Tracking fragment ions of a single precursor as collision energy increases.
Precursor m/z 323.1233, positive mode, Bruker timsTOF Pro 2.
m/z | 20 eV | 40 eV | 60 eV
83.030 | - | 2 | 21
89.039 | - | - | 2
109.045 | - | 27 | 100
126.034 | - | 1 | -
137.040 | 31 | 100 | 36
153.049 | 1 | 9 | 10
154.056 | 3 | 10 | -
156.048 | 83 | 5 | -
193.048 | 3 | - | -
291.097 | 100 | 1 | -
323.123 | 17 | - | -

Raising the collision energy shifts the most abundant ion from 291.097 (C15H16FN2OS+) to 109.045 (C7H6F+).
What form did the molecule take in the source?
[M+H]+
Identify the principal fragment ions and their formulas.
291.097 C15H16FN2OS+; 153.049 C7H9N2S+; 137.040 C8H6FO+; 109.045 C7H6F+
What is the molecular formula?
C16H19FN2O2S
Any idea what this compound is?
4-fluoro-N-{[2-(1-methoxyethyl)-1,3-thiazol-4-yl]methyl}-N,3-dimethylbenzamide
Translate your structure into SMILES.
COC(C)c1nc(CN(C)C(=O)c2ccc(F)c(C)c2)cs1
